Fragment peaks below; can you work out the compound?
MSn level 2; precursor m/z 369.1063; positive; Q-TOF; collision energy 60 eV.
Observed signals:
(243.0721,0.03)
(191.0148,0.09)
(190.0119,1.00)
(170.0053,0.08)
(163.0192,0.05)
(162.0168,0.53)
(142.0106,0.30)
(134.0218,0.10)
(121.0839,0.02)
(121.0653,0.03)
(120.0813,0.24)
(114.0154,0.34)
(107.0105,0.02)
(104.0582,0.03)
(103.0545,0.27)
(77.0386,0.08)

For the [M+H]+ case the neutral comes to 369.1063 - 1.0073 = 368.0990 Da.
Accurate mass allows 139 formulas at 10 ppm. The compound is C17H15F3N2O4 (+1.7 ppm, 10 rings plus double bonds).
My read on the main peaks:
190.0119 C7H3F3NO2+, loss of C10H13NO2
162.0168 C6H3F3NO+, loss of C11H13NO3
134.0218 C5H3F3N+, loss of C12H13NO4
120.0813 C8H10N+, loss of C9H6F3NO4; phenylalanine immonium
114.0154 C5H2F2N+, loss of C12H14FNO4
103.0545 C8H7+, loss of C9H9F3N2O4
77.0386 C6H5+, loss of C11H11F3N2O4; phenyl
So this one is methyl (2S)-2-{[2-oxo-6-(trifluoromethyl)-1,2-dihydropyridin-3-yl]formamido}-3-phenylpropanoate, C17H15F3N2O4, with SMILES COC(=O)C(Cc1ccccc1)NC(=O)c1ccc(C(F)(F)F)[nH]c1=O.
